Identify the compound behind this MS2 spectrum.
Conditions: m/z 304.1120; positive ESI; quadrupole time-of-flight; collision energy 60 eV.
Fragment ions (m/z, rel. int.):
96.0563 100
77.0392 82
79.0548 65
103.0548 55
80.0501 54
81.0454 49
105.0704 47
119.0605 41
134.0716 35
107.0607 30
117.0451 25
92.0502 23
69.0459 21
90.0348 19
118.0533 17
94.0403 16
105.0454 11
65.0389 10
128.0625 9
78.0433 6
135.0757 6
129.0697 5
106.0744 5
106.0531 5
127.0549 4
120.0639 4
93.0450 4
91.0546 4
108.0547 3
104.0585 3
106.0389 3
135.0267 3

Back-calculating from [M+H]+, 304.1120 - 1.0073 yields a neutral mass of 303.1047 Da.
Formula: C15H17N3O2S, +1.9 ppm, RDBE 9 (one of 45 candidates at 10 ppm).
Peak-by-peak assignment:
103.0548 C8H7+, loss of C7H11N3O2S
96.0563 C4H6N3+, loss of C11H12O2S
80.0501 C5H6N+, loss of C10H12N2O2S
79.0548 C6H7+, loss of C9H11N3O2S
77.0392 C6H5+, loss of C9H13N3O2S; phenyl
Bond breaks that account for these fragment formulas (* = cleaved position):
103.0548 *c1ccccc1CC
96.0563 *NCc1cnn(*)c1
79.0548 *c1ccccc1*
77.0392 *c1ccccc1*
So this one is 2-ethyl-N-{[1-(prop-2-yn-1-yl)-1H-pyrazol-4-yl]methyl}benzene-1-sulfonamide, C15H17N3O2S, with SMILES C#CCn1cc(CNS(=O)(=O)c2ccccc2CC)cn1.
Alternative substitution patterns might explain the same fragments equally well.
